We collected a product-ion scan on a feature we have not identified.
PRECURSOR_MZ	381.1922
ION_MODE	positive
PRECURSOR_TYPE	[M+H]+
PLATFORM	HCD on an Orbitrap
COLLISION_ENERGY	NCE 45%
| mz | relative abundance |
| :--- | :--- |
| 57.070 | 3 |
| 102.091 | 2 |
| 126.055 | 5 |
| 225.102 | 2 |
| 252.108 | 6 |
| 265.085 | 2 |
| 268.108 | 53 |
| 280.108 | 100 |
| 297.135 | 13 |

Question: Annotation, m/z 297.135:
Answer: C16H17N4O2+
Question: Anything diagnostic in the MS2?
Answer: 57.070 = butyl cation
Question: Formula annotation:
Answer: C21H24N4O3
Question: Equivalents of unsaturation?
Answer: 12
Question: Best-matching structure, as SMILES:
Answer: COc1ccc(-c2cc3nc4c(c(=O)n3[nH]2)CN(C(=O)CC(C)C)CC4)cc1
